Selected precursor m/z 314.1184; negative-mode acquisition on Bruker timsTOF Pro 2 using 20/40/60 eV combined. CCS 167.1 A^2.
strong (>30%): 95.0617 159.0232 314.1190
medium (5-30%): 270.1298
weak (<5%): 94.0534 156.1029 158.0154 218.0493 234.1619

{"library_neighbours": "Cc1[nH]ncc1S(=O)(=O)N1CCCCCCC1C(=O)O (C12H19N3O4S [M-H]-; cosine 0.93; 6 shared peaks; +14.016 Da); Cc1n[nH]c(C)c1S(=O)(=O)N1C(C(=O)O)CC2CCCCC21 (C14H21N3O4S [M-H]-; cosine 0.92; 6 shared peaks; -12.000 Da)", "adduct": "[M-H]-", "candidate_formulas": "C13H21N3O4S (+1.3 ppm), C18H18FNO3 (-4.4 ppm), C9H20F2N5O3P (-4.8 ppm); 46 CHNOPSFCl formulas within 10 ppm", "formula": "C13H21N3O4S", "fragments": "270.1298 C12H20N3O2S-, 218.0493 C8H12NO4S-, 159.0232 C5H7N2O2S-, 95.0617 C5H7N2-", "neutral_losses": "CO2 (carbon dioxide) to 270.1298", "groups": "carboxylic acid, sulfonamide, pyrazole", "smiles": "C1(C(=O)O)CCCCCCN1S(=O)(=O)c1c(C)n[nH]c1C"}
